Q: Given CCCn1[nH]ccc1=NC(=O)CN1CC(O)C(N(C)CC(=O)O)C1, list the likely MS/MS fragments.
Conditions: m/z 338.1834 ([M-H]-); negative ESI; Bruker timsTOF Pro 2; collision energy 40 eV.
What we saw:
strong (>30%): 124.089 82.042
medium (5-30%): 294.195 231.124
weak (<5%): 233.154 223.115 194.112
CCS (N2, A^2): 180.0
